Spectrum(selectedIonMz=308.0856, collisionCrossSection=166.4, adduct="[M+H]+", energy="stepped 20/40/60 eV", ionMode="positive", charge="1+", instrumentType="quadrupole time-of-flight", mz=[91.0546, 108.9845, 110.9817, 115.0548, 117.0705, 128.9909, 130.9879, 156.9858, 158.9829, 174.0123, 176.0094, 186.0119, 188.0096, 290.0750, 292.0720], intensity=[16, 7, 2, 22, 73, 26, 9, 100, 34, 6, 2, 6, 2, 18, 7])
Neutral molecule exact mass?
307.0775
Which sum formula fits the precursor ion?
C16H16ClFNO2+
Annotated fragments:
290.0750 C16H14ClFNO+; 156.9858 C7H3ClFO+; 128.9909 C6H3ClF+
Fragment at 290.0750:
C16H14ClFNO+
Identify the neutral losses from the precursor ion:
H2O (water) to 290.0750
Diagnostic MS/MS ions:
91.0546 = benzyl/tropylium
Proposed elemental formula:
C16H15ClFNO2
Count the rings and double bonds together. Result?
9
What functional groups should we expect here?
amide, alcohol, benzene ring, aryl fluoride, aryl chloride
Write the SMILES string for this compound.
O=C(NCC(O)Cc1ccccc1)c1c(F)cccc1Cl
